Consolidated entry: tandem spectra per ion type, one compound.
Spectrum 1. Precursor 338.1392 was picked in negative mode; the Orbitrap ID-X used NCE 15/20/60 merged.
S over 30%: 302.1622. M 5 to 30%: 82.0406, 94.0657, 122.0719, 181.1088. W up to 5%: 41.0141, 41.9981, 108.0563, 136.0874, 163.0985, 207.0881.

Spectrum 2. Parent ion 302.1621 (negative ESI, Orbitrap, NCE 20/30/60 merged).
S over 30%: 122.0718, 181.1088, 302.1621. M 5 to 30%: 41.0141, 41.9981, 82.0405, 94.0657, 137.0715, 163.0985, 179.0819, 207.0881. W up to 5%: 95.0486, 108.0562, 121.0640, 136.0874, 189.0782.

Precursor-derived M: 303.1698 from 338.1392 as [M+Cl]-; 303.1694 from 302.1621 as [M-H]-.
Candidate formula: C15H21N5O2. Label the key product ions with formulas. from the [M+Cl]- precursor, 302.1622 C15H20N5O2-, 181.1088 C8H13N4O-, 122.0719 C6H8N3-, 94.0657 C6H8N-, 82.0406 C3H4N3-. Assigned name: 3,5-dimethyl-N-{[(2R,5S)-5-(3-methyl-1H-1,2,4-triazol-5-yl)oxolan-2-yl]methyl}-1H-pyrrole-2-carboxamide. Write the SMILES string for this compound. C1CC(CNC(=O)c2[nH]c(C)cc2C)OC1c1n[nH]c(C)n1.
